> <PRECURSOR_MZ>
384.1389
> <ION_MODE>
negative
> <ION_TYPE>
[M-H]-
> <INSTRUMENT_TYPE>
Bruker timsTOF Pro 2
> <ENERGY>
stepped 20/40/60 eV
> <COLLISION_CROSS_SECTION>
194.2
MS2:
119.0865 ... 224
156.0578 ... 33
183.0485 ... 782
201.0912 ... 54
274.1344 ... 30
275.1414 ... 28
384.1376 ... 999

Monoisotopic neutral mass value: 385.1460
Formula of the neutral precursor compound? C20H23N3O3S
Major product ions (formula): 183.0485 C9H11O2S-, 156.0578 C9H6N3-, 119.0865 C9H11-
Which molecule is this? 2,4,6-trimethyl-N-[2-(oxolan-2-yl)-1H-1,3-benzodiazol-5-yl]benzene-1-sulfonamide
Assigned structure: Cc1cc(C)c(S(=O)(=O)Nc2ccc3[nH]c(C4CCCO4)nc3c2)c(C)c1
